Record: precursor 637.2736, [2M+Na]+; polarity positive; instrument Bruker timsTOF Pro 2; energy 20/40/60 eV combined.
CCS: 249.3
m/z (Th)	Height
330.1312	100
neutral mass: 307.1420
formula: C16H21NO5
fragments: 330.1312 C16H21NNaO5+
